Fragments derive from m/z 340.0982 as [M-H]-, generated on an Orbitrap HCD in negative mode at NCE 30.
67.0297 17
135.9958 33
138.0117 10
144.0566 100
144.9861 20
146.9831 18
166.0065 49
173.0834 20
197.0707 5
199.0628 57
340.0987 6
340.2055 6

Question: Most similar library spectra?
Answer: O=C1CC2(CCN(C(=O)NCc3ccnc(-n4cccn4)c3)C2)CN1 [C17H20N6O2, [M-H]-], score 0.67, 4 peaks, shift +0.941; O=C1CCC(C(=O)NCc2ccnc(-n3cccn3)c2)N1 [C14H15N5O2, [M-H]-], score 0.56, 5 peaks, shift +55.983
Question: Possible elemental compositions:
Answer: C14H17ClFN5O2 (0.0 ppm), C14H16F5NO3 (+1.3 ppm), C12H24NO6PS (-2.1 ppm), C17H16ClN5O (+3.3 ppm); 39 CHNOPSFCl formulas within 5 ppm
Question: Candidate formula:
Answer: C17H16ClN5O
Question: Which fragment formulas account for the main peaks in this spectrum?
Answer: 199.0628 C10H7N4O-, 197.0707 C10H7N5-, 173.0834 C9H9N4-, 138.0117 C7H5ClN-
Question: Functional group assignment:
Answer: urea; benzene ring; pyridine; imidazole; aryl chloride
Question: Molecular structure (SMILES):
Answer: O=C(NCc1cccc(Cl)c1)NCc1ccnc(-n2ccnc2)c1
